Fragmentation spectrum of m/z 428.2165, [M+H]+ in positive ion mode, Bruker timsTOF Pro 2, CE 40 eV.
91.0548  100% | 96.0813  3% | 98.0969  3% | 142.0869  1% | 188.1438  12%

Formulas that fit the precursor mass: C21H28F3N3O3 (+2.2 ppm), C15H30FN5O8 (+3.2 ppm), C18H32F3N3O3S (-5.7 ppm), C17H35Cl2N5O3 (-5.8 ppm), C18H30ClF4N5 (-7.9 ppm); 98 CHNOPSFCl formulas within 10 ppm
Write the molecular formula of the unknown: C21H28F3N3O3
Precursor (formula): C21H29F3N3O3+
Which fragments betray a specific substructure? 91.0548 = benzyl/tropylium
Deduced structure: O=C(CC(F)(F)F)N1CCN(CC2CCN(C(=O)OCc3ccccc3)CC2)CC1
